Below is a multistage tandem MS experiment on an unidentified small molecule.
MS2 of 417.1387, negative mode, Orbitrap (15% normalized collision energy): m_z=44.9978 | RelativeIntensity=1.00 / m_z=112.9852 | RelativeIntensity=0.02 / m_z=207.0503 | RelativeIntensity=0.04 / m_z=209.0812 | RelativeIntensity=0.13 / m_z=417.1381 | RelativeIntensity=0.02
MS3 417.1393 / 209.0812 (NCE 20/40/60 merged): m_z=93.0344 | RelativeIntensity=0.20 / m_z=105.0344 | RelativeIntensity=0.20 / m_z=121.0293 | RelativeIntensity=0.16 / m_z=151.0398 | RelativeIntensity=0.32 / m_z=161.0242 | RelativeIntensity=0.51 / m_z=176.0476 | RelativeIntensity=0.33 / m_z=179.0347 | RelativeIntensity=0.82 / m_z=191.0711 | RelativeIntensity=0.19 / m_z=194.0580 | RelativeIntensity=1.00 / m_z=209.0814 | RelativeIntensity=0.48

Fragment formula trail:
C18H25O11-, minus C7H12O7 gives C11H13O4-
Adduct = [M+HCOO]-
Formula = C17H24O9
Class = Organooxygen compounds / Carbohydrates and carbohydrate conjugates
Np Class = Terpenoids; Monoterpenoids
Smiles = COc1cc(C=CCO)cc(OC)c1OC1OC(CO)C(O)C(O)C1O
Name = Syringin
